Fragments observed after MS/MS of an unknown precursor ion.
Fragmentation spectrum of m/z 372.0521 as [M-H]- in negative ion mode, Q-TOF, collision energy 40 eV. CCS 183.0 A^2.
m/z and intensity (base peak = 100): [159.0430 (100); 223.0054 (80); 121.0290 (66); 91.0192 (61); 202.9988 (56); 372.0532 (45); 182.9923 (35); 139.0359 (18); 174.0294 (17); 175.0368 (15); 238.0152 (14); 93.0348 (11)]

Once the [M-H]- adduct is accounted for, M = 372.0521 + 1.0073 = 373.0594 Da.
147 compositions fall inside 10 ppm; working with C16H14F3NO4S (-0.5 ppm; RDBE 9).
Main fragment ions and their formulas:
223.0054 C8H6F3O2S-, loss of C8H7NO2
202.9988 C8H5F2O2S-, loss of C8H8FNO2
182.9923 C8H4FO2S-, loss of C8H9F2NO2
159.0430 C8H6F3-, loss of C8H7NO4S
139.0359 C8H5F2-, loss of C8H8FNO4S
121.0290 C7H5O2-, loss of C9H8F3NO2S
91.0192 C6H3O-, loss of C10H10F3NO3S
Confirmed: c1cc(CNS(=O)(=O)c2ccc(CC(F)(F)F)cc2)c2c(c1)OCO2 (C16H14F3NO4S).
